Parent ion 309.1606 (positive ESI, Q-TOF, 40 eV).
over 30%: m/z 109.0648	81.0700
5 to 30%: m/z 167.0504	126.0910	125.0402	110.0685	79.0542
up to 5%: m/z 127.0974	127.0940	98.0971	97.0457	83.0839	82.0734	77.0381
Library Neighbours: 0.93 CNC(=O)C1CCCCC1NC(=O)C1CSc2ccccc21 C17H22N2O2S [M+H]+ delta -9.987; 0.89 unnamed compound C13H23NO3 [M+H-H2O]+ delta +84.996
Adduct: [M+H]+
Candidate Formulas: C16H21FN2O3 (-1.0 ppm), C11H22ClFN6O (+1.8 ppm), C18H25ClO2 (-3.2 ppm); 26 CHNOPSFCl formulas within 10 ppm
Formula: C16H21FN2O3
Fragments: 167.0504 C9H8FO2+, 126.0910 C7H12NO+, 109.0648 C7H9O+, 81.0700 C6H9+, 79.0542 C6H7+
Diagnostic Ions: 77.0381 = phenyl
Name: 2-[3-(2-fluorophenoxy)propanamido]cyclohexane-1-carboxamide
Smiles: NC(=O)C1CCCCC1NC(=O)CCOc1ccccc1F
